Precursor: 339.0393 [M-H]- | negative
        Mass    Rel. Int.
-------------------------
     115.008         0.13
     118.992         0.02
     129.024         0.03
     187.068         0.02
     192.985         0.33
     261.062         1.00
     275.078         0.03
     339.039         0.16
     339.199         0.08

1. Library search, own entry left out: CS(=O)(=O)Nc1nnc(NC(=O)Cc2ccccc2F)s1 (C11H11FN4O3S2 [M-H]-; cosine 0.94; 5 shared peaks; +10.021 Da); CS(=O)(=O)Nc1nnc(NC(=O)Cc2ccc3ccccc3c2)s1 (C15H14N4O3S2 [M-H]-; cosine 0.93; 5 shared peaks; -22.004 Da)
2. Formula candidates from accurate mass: C11H7F3N8S (-0.2 ppm), C10H14F2N4O3S2 (-2.8 ppm), C10H11F3N4O4S (+3.7 ppm), C16H12N4OS2 (+3.9 ppm), C9H13ClF4N2O5 (+4.9 ppm); 67 CHNOPSFCl formulas within 5 ppm
3. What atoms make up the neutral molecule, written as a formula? C10H14F2N4O3S2
4. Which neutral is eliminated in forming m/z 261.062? CH2O2S
5. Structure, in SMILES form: CS(=O)(=O)Nc1nnc(NC(=O)C2CCCC(F)(F)C2)s1
6. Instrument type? Orbitrap ID-X
7. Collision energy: NCE 30%
